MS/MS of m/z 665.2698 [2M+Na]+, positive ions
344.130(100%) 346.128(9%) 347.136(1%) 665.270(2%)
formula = C17H23NO3S
instrument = Bruker timsTOF Pro 2
collision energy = 20/40/60 eV combined
ccs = 261.9
